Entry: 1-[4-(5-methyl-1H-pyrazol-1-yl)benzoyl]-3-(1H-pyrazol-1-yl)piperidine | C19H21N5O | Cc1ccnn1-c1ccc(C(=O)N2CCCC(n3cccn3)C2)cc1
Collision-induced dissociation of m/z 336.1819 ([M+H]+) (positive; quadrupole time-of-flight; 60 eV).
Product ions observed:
89.0390 21 C7H5+
90.0346 15 C6H4N+
103.0550 14
116.0503 100 C8H6N+
128.0632 13
130.0662 42 C9H8N+
142.0534 19 C9H6N2+
155.0613 18 C10H7N2+
156.0687 20 C10H8N2+
157.0769 60 C10H9N2+
185.0717 56 C11H9N2O+
Ion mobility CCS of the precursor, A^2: 184.2
